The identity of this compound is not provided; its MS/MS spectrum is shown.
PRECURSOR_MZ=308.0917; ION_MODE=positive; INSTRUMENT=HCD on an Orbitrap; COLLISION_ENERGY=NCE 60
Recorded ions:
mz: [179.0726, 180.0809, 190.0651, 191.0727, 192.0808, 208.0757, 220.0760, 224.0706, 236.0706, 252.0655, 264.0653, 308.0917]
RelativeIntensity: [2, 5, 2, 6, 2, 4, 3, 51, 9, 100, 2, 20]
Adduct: [M+H]+
Formula: C18H13NO4
Name: 2-(2,3-dihydro-1,4-benzodioxin-6-yl)quinoline-4-carboxylic acid
Smiles: O=C(O)c1cc(-c2ccc3c(c2)OCCO3)nc2ccccc12
